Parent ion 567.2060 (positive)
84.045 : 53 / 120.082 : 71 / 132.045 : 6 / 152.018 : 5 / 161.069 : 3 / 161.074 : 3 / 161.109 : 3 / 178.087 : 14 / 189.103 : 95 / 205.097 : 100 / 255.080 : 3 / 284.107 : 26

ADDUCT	[2M+H]+
NEUTRAL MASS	283.0991
FORMULA	C12H17N3O3S
PRECURSOR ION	C24H35N6O6S2+
NAME	N-{[4-(methylsulfamoyl)phenyl]methyl}azetidine-1-carboxamide
SMILES	CNS(=O)(=O)c1ccc(CNC(=O)N2CCC2)cc1
INSTRUMENT	Bruker timsTOF Pro 2
COLLISION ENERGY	60 eV
CCS	216.4
